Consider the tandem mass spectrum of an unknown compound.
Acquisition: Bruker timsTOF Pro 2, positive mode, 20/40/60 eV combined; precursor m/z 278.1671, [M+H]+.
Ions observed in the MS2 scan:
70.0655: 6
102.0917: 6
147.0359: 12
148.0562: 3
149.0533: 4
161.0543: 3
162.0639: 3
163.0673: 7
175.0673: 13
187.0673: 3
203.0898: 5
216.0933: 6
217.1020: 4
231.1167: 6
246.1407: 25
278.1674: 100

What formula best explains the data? C15H20FN3O. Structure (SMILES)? c1ccc(F)c(C#N)c1N1CCN(CCOC)C(C)C1.
